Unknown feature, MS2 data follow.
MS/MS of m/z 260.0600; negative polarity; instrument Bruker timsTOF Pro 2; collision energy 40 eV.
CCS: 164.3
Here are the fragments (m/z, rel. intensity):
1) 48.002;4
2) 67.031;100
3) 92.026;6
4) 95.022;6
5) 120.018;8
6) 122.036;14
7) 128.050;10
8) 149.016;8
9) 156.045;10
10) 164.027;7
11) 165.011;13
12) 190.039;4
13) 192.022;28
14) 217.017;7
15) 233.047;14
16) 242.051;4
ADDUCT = [M-H]-
FORMULA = C13H12ClN3O
SMILES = O=C(NC1CC1c1cccc(Cl)c1)c1cc[nH]n1
